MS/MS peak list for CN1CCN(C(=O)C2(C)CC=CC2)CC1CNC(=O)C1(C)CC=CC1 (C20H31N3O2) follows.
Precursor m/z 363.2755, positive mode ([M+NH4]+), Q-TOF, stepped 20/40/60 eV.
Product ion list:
252.186 13
252.170 100
193.131 12
154.121 33
150.127 17
139.085 4
126.093 13
112.114 13
CCS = 187.7
